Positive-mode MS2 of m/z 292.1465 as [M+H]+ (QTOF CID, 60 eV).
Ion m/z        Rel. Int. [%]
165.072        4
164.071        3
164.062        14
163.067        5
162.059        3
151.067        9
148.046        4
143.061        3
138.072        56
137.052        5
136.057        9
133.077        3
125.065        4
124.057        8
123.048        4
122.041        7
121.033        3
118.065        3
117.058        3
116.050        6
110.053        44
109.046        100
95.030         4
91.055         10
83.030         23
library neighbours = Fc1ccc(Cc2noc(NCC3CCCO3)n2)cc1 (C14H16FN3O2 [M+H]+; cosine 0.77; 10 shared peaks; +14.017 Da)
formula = C15H18FN3O2
smiles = Cc1cc(F)cc(NCc2noc(C3CCOCC3)n2)c1
name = 3-fluoro-5-methyl-N-{[5-(oxan-4-yl)-1,2,4-oxadiazol-3-yl]methyl}aniline
